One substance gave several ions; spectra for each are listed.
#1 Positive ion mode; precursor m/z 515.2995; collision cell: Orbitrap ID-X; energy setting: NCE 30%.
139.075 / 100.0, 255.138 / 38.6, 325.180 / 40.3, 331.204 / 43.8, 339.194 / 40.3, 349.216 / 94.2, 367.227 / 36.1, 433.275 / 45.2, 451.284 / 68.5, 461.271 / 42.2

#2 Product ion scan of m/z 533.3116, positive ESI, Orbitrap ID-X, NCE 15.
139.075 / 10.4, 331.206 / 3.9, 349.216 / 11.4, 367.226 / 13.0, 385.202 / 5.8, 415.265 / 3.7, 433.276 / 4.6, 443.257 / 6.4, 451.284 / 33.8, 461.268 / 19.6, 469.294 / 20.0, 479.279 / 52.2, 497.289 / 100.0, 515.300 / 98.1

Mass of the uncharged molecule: 532.3028 from 515.2995 as [M+H-H2O]+, 532.3043 from 533.3116 as [M+H]+.
Formula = C30H44O8
Fragments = from the [M+H]+ precursor, 515.300 C30H43O7+, 497.289 C30H41O6+, 479.279 C30H39O5+, 469.294 C29H41O5+, 451.284 C29H39O4+
Np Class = Terpenoids > Triterpenoids
Name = Ganoderic Acid G
Smiles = C12(C)CCC(O)C(C)(C)C1CC(O)C1=C2C(=O)C(O)C2(C)C(C(C)CC(=O)CC(C)C(=O)O)CC(=O)C12C
Main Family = Ganodermataceae
